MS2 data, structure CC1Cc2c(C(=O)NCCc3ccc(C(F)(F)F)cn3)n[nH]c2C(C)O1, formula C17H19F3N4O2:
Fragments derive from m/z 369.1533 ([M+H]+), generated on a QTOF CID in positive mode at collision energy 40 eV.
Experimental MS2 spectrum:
135.056:159 162.053:25[C7H7F3N+] 174.053:999[C8H7F3N+] 179.082:598[C9H11N2O2+] 191.080:32[C8H10F3N2+]
